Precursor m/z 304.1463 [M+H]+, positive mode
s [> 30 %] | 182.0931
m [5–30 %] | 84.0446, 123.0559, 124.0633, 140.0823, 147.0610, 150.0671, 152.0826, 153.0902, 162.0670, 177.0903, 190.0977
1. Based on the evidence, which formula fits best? C16H18FN3O2
2. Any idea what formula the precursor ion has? C16H19FN3O2+
3. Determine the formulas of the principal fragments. 182.0931 C8H12N3O2+, 147.0610 C10H8F+, 140.0823 C6H10N3O+, 124.0633 C6H8N2O+, 84.0446 C4H6NO+
4. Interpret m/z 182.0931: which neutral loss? C8H7F
5. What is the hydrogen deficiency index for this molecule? 9
6. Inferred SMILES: COc1cc(C)nc(N2CC(O)CC2c2ccc(F)cc2)n1
7. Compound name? 5-(4-fluorophenyl)-1-(4-methoxy-6-methylpyrimidin-2-yl)pyrrolidin-3-ol
8. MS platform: Bruker timsTOF Pro 2
9. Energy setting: 40 eV
10. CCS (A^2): 164.8
